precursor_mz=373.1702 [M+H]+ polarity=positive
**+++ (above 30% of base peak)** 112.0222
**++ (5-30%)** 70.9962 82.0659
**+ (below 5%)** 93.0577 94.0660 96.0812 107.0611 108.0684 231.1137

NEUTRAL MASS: 372.1620
CANDIDATE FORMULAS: C17H29N2O3PS (-2.0 ppm), C19H24N4O2S (+2.5 ppm), C15H29FO7S (+3.0 ppm), C14H30FN2O4PS (-5.0 ppm), C15H30ClFN2O3S (-5.5 ppm); 82 CHNOPSFCl formulas within 10 ppm
FORMULA: C19H24N4O2S
NAME: N-(4-acetamidophenyl)-1-[(2-methyl-1,3-thiazol-4-yl)methyl]piperidine-4-carboxamide
SMILES: CC(=O)Nc1ccc(NC(=O)C2CCN(Cc3csc(C)n3)CC2)cc1
INSTRUMENT: Bruker timsTOF Pro 2
COLLISION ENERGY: 60 eV
CCS: 198.1
